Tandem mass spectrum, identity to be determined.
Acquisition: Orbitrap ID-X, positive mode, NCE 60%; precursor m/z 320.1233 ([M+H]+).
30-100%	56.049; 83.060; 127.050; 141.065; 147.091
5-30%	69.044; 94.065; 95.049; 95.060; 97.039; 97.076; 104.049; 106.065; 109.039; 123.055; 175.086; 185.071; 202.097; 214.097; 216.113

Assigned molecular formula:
C15H17N3O5
Propose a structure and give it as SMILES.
Cc1c(NC(=O)COCC(=O)O)c(=O)n(-c2ccccc2)n1C
